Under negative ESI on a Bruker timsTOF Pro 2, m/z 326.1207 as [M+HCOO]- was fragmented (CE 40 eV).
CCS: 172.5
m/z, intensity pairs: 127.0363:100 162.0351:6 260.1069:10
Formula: C15H17F2NO2
Determine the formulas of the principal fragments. 260.1069 C15H15FNO2-, 127.0363 C7H5F2-
2D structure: C1(NC(=O)Cc2cccc(F)c2F)CC12CCOCC2
